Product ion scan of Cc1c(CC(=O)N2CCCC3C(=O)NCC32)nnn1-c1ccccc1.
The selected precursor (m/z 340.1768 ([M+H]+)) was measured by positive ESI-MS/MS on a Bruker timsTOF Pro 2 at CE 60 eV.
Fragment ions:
| m/z | rel. int. |
|---|---|
| 77.039 | 26 |
| 79.055 | 8 |
| 80.050 | 7 |
| 85.040 | 10 |
| 91.055 | 8 |
| 96.081 | 36 |
| 97.040 | 11 |
| 99.056 | 7 |
| 103.055 | 11 |
| 115.055 | 18 |
| 117.058 | 7 |
| 117.070 | 7 |
| 118.066 | 13 |
| 124.076 | 17 |
| 127.055 | 10 |
| 128.052 | 22 |
| 130.065 | 11 |
| 139.087 | 22 |
| 143.073 | 45 |
| 144.081 | 100 |
